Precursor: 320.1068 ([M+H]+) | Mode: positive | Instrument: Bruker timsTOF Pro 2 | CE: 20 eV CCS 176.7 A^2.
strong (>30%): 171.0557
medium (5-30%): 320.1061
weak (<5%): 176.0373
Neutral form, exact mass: 319.0991. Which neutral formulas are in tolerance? C15H17N3O3S (+1.4 ppm), C12H18FN3O4S (-2.1 ppm), C17H18ClNO3 (+6.3 ppm), C9H17ClF3N5O2 (-8.7 ppm), C11H19ClN5O2P (+9.5 ppm); 60 CHNOPSFCl formulas within 10 ppm. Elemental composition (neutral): C15H17N3O3S. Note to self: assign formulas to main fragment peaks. 171.0557 C10H7N2O+. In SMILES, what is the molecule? CN(C(=O)c1cnn(-c2ccccc2)c1)C1CCS(=O)(=O)C1.
